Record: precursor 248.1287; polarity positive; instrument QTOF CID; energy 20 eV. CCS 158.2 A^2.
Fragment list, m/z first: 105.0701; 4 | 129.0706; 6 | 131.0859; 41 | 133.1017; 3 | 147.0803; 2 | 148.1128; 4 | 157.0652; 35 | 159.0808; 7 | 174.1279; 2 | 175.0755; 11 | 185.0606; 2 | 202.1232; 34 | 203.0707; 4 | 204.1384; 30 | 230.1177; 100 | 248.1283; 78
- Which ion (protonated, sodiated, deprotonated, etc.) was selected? [M+H]+
- what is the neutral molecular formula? C14H17NO3
- Interpreted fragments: 230.1177 C14H16NO2+; 204.1384 C13H18NO+; 202.1232 C13H16NO+; 175.0755 C11H11O2+; 159.0808 C11H11O+; 157.0652 C11H9O+; 131.0859 C10H11+; 129.0706 C10H9+
- Loss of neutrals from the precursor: H2O (water) to 230.1177; CO2 (carbon dioxide) to 204.1384; CH2O2 (formic acid (or H2O + CO)) to 202.1232
- Candidate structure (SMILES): CCN1C(=O)CC(C(=O)O)C1c1cccc(C)c1
